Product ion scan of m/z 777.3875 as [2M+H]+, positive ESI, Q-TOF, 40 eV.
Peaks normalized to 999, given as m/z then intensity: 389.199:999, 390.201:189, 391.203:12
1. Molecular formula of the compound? C23H24N4O2
2. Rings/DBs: 14
